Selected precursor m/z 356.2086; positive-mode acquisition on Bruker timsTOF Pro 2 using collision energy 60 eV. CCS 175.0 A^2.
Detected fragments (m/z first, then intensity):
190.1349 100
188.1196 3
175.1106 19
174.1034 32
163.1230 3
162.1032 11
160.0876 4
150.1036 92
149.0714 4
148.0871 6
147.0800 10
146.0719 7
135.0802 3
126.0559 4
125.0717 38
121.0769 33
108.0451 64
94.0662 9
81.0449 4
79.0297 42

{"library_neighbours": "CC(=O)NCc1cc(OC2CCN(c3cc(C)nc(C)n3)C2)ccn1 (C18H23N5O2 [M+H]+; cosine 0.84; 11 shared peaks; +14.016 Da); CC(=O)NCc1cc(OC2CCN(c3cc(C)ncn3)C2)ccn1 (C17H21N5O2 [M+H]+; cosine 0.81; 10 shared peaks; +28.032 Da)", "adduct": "[M+H]+", "formula": "C19H25N5O2", "groups": "amide; pyridine; pyrrolidine; pyrimidine", "smiles": "CC(=O)NCc1cc(OC2CCN(c3ccnc(C(C)C)n3)C2)ccn1"}
